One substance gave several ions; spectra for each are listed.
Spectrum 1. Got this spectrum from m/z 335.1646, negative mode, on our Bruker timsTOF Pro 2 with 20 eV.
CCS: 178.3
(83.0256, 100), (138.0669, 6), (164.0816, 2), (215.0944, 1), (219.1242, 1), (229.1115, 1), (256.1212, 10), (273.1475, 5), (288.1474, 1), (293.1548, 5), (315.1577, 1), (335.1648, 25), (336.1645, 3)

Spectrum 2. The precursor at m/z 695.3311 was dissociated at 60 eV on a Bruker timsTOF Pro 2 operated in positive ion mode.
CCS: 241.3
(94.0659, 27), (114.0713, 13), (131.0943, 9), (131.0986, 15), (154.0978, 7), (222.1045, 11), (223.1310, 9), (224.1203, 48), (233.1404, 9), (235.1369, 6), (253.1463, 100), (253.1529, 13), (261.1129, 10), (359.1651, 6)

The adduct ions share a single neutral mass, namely 336.1719 from 335.1646 as [M-H]-; 336.1709 from 695.3311 as [2M+Na]+.
Predicted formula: C15H21FN6O2. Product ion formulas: from the [2M+Na]+ precursor, 253.1463 C12H18FN4O+, 154.0978 C7H12N3O+, 131.0986 C6H12FN2+, 114.0713 C6H9FN+. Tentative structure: c1c(CC)n[nH]c1C(=O)NCC1CC(F)CN1Cc1noc(C)n1.
